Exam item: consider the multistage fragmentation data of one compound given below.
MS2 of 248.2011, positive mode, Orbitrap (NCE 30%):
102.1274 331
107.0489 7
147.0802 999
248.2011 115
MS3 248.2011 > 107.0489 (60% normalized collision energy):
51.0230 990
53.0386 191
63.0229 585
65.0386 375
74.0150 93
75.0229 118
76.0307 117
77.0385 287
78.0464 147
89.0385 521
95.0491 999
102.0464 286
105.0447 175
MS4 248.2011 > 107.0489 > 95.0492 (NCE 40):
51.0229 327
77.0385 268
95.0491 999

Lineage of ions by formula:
C16H26NO+ -(C9H19N)-> C7H7O+ -(C)-> C6H7O+
Adduct	[M+H]+
Formula	C16H25NO
Class	Tetralins
Name	8-OH-Dpat
Smiles	CCCN(CCC)C1CCc2cccc(O)c2C1
